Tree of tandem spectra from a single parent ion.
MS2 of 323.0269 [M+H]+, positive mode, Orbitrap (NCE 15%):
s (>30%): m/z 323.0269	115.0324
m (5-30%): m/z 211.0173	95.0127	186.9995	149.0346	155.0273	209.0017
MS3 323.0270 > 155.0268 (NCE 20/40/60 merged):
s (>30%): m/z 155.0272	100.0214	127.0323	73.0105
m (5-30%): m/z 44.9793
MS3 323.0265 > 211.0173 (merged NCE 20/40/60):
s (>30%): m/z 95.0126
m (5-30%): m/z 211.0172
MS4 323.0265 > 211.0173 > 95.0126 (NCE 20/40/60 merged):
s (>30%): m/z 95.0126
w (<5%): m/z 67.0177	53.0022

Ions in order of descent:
C12H11N4O3S2+ -(C6H4N2O2S)-> C6H7N2OS+
C12H11N4O3S2+ -(C4H4N2S)-> C8H7N2O3S+
formula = C12H10N4O3S2
smiles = Cc1csc(NC(=O)CSc2nnc(-c3ccco3)o2)n1
name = 2-[[5-(furan-2-yl)-1,3,4-oxadiazol-2-yl]sulfanyl]-N-(4-methyl-1,3-thiazol-2-yl)acetamide
